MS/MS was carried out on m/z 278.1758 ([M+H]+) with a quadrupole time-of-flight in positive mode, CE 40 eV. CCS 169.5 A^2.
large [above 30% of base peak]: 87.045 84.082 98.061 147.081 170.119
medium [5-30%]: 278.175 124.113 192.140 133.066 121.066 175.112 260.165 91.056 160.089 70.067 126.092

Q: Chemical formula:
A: C16H23NO3
Q: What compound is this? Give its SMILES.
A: COc1ccc(C2CCN(CCCC(=O)O)CC2)cc1
